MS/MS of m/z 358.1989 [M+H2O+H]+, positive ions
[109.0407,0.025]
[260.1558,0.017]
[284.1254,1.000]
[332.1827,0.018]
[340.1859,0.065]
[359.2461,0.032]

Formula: C17H21N7O
Fragments: 340.1859 C17H22N7O+; 284.1254 C13H14N7O+
Smiles: Cc1cc(C(=O)Nc2cccc(-c3nnnn3C)c2)nn1C(C)(C)C
Instrument: Bruker timsTOF Pro 2
Collision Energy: 20 eV
Ccs: 191.1
